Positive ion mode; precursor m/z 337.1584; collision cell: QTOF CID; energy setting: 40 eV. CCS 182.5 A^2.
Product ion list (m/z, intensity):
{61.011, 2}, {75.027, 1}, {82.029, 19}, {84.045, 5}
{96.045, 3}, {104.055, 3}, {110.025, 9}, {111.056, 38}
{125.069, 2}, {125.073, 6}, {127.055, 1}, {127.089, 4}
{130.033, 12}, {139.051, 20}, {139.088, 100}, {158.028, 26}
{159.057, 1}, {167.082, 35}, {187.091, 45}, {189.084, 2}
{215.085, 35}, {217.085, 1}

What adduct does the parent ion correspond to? [M+H]+
Neutral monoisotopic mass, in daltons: 336.1508
Formula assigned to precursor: C17H25N2O3S+
Main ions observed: 187.091 C8H15N2OS+, 139.088 C7H11N2O+, 111.056 C5H7N2O+
The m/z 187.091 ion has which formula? C8H15N2OS+
Which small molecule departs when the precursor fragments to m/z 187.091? C9H10O2
Formula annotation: C17H24N2O3S
Calc. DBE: 7
List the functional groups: imide; urea; thioether; benzene ring
Any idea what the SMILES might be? CSCCC1NC(=O)N(CCCOc2cc(C)ccc2C)C1=O
Can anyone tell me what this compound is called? 3-[3-(2,5-dimethylphenoxy)propyl]-5-[2-(methylsulfanyl)ethyl]imidazolidine-2,4-dione
